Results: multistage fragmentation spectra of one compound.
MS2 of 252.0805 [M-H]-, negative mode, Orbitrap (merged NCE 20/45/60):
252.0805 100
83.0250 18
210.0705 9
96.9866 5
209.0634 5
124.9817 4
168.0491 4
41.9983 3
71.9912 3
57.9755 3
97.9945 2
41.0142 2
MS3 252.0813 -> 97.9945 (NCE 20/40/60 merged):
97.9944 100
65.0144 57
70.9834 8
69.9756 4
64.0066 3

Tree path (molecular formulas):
C11H14N3O2S- -(C8H12NO2)-> C3H2N2S-
Formula: C11H15N3O2S
Smiles: c1(C(=O)N2CCCCC2)csc(NC(C)=O)n1
